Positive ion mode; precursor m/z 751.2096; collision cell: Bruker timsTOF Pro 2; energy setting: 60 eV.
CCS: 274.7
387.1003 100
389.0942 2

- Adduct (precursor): [2M+Na]+
- Empirical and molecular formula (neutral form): C18H16N6OS
- Top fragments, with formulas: 387.1003 C18H16N6NaOS+
- Rings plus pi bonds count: 14
